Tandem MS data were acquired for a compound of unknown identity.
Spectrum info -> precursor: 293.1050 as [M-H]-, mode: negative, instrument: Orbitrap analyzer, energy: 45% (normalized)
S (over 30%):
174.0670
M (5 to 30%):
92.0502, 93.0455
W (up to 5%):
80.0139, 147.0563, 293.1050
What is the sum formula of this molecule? C16H14N4O2. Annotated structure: Cc1[nH]n(-c2ccccn2)c(=O)c1C(=O)Nc1ccccc1. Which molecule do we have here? DMT1 blocker 1.
